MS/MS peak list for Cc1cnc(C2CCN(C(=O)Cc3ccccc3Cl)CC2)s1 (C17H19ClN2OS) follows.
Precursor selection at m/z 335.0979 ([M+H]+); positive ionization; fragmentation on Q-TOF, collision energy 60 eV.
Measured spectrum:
82.066 10
89.040 12
95.074 3
96.082 3
99.001 6
100.022 13
112.022 6
125.016 100
137.030 9
138.038 11
140.054 4
150.038 9
151.046 10
166.070 30
181.080 4
183.097 4
